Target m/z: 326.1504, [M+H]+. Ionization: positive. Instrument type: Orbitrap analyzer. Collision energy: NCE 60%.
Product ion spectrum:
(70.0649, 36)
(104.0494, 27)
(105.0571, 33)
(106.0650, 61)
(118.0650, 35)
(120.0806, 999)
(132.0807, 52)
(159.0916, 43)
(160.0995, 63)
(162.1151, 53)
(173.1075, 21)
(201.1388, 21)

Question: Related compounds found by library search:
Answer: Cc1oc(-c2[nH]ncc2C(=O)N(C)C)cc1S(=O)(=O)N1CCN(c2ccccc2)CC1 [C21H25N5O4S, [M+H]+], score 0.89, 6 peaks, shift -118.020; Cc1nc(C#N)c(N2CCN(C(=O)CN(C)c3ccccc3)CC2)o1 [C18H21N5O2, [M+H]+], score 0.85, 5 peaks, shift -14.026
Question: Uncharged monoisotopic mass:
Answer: 325.1426
Question: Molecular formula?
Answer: C18H19N3O3
Question: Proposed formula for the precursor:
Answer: C18H20N3O3+
Question: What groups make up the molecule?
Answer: tertiary amine, aniline nitrogen, nitrile, benzene ring, piperazine
Question: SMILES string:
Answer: N#CCOc1coc(CN2CCN(c3ccccc3)CC2)cc1=O
